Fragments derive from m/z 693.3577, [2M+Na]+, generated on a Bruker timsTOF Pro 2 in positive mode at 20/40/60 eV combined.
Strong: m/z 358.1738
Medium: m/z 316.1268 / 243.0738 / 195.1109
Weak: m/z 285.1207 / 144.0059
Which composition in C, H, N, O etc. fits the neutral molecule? C17H25N3O4. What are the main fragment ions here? 358.1738 C17H25N3NaO4+; 316.1268 C14H19N3NaO4+; 285.1207 C14H18N2NaO3+; 243.0738 C11H12N2NaO3+; 195.1109 C8H16N2NaO2+. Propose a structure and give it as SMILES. CNC(=O)CC1(O)CCCN(C(=O)c2cccnc2OC(C)C)C1. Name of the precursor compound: 2-{3-hydroxy-1-[2-(propan-2-yloxy)pyridine-3-carbonyl]piperidin-3-yl}-N-methylacetamide.
